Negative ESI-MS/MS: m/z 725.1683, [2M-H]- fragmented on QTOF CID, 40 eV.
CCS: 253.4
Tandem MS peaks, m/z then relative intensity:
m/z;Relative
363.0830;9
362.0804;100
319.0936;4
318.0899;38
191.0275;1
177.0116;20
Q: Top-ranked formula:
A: C18H18ClNO5
Q: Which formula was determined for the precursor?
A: C36H35Cl2N2O10-
Q: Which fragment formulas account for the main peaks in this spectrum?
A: 362.0804 C18H17ClNO5-; 318.0899 C17H17ClNO3-; 177.0116 C10H6ClO-
Q: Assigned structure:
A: O=C(O)CN(C(=O)c1ccc(-c2ccccc2Cl)o1)C1CCOCC1
